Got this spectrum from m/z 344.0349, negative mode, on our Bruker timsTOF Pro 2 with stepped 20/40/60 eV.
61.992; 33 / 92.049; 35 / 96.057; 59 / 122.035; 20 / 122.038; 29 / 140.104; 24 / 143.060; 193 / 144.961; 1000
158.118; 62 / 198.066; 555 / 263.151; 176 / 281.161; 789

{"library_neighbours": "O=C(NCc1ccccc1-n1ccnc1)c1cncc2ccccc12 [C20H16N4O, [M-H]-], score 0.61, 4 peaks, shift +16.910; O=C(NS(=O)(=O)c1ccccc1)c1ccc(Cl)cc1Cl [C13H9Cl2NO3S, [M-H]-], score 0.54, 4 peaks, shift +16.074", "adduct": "[M-H]-", "neutral_mass": "345.0436", "formula": "C17H13Cl2N3O", "rdbe": "12", "smiles": "O=C(NCc1ccccc1-n1ccnc1)c1c(Cl)cccc1Cl"}
